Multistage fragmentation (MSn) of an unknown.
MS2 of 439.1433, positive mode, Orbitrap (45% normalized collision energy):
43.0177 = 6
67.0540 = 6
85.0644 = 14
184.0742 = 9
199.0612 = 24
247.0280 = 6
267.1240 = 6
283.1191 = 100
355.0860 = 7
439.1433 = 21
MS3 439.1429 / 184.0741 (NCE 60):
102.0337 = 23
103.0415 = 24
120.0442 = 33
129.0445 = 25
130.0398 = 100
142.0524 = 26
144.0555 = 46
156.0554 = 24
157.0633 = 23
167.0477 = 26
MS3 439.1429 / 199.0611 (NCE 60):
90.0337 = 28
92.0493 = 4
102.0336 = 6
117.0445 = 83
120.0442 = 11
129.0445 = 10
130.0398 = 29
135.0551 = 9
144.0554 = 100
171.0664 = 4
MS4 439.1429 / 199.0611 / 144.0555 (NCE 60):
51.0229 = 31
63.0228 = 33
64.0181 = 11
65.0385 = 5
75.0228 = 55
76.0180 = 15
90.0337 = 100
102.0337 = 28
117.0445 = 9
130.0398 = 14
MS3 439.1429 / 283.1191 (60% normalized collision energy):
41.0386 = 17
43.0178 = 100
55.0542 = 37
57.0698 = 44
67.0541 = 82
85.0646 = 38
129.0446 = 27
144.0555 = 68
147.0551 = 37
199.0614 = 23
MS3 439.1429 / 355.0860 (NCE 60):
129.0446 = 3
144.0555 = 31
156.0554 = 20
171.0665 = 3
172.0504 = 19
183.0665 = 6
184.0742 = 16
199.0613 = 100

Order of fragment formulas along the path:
C22H23N4O4S+, minus C5H8O gives C17H15N4O3S+
{"adduct": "[M+H]+", "formula": "C22H22N4O4S", "smiles": "COc1ccc(S(=O)(=O)c2c(N)n(CC3CCCO3)c3nc4ccccc4nc23)cc1"}
